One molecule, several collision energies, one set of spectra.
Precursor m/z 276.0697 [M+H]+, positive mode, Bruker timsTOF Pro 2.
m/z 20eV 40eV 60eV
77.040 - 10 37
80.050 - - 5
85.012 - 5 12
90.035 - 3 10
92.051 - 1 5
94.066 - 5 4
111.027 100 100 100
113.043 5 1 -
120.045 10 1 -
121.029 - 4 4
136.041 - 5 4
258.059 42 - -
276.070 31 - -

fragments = 258.059 C14H12NO2S+; 120.045 C7H6NO+; 111.027 C6H7S+; 85.012 C4H5S+; 77.040 C6H5+
formula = C14H13NO3S
smiles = CC(C(=O)Nc1cccc(C(=O)O)c1)c1ccsc1
